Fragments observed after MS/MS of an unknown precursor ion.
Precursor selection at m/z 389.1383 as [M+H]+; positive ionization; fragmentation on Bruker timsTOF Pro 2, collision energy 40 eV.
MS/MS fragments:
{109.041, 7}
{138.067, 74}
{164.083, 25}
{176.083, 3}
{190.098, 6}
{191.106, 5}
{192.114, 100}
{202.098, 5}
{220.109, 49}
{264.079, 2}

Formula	C19H21ClN4O3
Rdbe	11
Smiles	COc1ccnc(N2CCC(C(=O)N3CCOc4ccc(Cl)cc43)CC2)n1
